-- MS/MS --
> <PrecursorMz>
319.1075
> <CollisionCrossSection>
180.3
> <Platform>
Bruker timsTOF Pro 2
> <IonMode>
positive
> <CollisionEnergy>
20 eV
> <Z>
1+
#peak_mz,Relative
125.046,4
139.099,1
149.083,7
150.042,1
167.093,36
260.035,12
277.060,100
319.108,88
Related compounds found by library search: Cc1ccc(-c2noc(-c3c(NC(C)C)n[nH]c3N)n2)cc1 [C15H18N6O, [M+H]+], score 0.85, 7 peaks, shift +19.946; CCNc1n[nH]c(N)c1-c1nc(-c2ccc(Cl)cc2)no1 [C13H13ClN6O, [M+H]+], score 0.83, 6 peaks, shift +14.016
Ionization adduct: [M+H]+
What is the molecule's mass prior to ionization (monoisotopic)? 318.0996
Candidate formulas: C14H15ClN6O (+2.0 ppm), C12H19FN4OS2 (+5.6 ppm), C10H21F2N2O3PS (+7.4 ppm); 71 CHNOPSFCl formulas within 10 ppm
Identify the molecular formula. C14H15ClN6O
Structure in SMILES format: CC(C)Nc1n[nH]c(N)c1-c1nc(-c2ccc(Cl)cc2)no1
